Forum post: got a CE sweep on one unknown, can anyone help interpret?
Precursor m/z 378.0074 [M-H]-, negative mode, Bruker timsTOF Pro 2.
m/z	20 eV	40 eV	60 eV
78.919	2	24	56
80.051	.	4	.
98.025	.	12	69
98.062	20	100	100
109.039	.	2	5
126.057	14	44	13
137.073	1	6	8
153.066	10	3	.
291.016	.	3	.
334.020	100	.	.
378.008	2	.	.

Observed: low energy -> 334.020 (C14H13BrN3O2-) base peak; high energy -> 98.062 (C5H8NO-) base peak.
1. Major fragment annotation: 334.020 C14H13BrN3O2-, 126.057 C6H8NO2-, 98.062 C5H8NO-, 98.025 C4H4NO2-, 78.919 Br-
2. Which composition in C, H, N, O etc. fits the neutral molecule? C15H14BrN3O4
3. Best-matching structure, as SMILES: c1ccc(Br)cc1-c1noc(CNC(=O)C2(C(=O)O)CCC2)n1
4. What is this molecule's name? 1-({[3-(3-bromophenyl)-1,2,4-oxadiazol-5-yl]methyl}carbamoyl)cyclobutane-1-carboxylic acid
